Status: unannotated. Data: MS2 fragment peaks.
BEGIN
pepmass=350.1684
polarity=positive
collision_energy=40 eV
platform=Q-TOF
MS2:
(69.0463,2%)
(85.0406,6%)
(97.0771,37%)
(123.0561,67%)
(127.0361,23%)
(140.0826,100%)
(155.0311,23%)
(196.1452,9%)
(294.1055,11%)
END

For [M+H]+ the neutral molecule weighs 350.1684 - 1.0073 = 349.1611.
Mass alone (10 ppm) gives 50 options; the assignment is C18H21F2N3O2, error +2.7 ppm, RDBE 9.
Taking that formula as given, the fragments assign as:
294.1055 C14H14F2N3O2+, loss of butene (C4H8)
155.0311 C8H5F2O+, loss of C10H17N3O
127.0361 C7H5F2+, loss of C11H17N3O2
97.0771 C5H9N2+, loss of C13H13F2NO2
Matched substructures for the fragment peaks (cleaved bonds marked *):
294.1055 *n1ncc(C(=O)NC2COc3cc(F)cc(F)c32)c1CC
155.0311 *C1COc2cc(F)cc(F)c21
97.0771 *c1cnn(*)c1CC
Record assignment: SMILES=CCc1c(C(=O)NC2COc3cc(F)cc(F)c32)cnn1CC(C)C; formula=C18H21F2N3O2
